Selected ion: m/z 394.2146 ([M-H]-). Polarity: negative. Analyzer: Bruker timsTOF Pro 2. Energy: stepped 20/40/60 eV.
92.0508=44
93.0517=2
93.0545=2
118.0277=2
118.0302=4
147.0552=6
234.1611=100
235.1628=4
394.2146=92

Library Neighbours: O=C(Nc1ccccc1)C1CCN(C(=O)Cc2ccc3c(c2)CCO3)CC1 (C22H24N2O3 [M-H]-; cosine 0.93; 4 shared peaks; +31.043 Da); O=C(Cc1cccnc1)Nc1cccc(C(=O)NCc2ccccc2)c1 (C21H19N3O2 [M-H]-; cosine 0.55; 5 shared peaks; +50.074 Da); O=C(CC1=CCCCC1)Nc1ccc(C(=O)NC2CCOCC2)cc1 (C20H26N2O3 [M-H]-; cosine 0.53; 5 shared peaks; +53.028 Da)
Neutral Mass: 395.2209
Formula: C23H29N3O3
Fragments: 234.1611 C13H20N3O-; 147.0552 C8H7N2O-; 118.0302 C7H4NO-; 92.0508 C6H6N-
Smiles: CCN(CC)CCNC(=O)c1ccc(NC(=O)C2OCCc3ccccc32)cc1
